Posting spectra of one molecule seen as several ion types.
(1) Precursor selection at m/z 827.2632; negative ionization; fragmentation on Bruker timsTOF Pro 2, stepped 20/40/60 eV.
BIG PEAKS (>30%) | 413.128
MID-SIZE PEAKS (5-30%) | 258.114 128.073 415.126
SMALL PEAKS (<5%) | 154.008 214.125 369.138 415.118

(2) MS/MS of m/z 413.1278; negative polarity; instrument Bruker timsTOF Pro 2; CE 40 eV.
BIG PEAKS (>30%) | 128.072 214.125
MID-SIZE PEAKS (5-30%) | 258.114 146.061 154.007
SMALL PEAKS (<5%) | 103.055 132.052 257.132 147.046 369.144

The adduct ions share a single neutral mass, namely 414.1352 from 827.2632 as [2M-H]-, 414.1351 from 413.1278 as [M-H]-.
From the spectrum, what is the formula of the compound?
C22H23ClN2O4
Annotated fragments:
from the [2M-H]- precursor, 413.128 C22H22ClN2O4-; 258.114 C15H16NO3-; 128.073 C6H10NO2-
Tentative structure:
CC1(C(=O)O)CCN(C(=O)CC(NC(=O)c2ccccc2Cl)c2ccccc2)C1
